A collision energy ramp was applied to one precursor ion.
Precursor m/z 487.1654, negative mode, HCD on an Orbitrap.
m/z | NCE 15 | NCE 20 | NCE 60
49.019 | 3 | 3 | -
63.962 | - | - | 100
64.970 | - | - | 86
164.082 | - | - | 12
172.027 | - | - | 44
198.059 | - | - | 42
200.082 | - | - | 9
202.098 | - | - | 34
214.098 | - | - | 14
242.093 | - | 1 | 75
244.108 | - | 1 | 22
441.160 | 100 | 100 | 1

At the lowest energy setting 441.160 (C22H25N4O4S-) is the base peak; at the highest, 63.962 (O2S-) is.
What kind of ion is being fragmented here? [M+HCOO]-. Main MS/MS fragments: 441.160 C22H25N4O4S-; 244.108 C13H14N3O2-; 242.093 C13H12N3O2-; 214.098 C12H12N3O-; 202.098 C11H12N3O-; 198.059 C9H12NO2S-; 164.082 C8H10N3O-; 64.970 HO2S-. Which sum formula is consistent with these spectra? C22H26N4O4S. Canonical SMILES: Cc1oc(-c2[nH]ncc2C(=O)N2CCCC2)cc1S(=O)(=O)NCCCc1ccccc1. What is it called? 2-METHYL-N-(3-PHENYLPROPYL)-5-[4-(PYRROLIDINE-1-CARBONYL)-1H-PYRAZOL-5-YL]FURAN-3-SULFONAMIDE.
